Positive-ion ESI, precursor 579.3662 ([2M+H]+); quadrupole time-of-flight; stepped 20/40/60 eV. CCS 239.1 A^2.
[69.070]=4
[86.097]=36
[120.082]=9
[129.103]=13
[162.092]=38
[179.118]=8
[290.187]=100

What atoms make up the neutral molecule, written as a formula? C16H23N3O2
Hydrogen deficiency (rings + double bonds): 7
Putative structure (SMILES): CC(=O)Nc1cccc(C(C)NC(=O)NCC2CCC2)c1
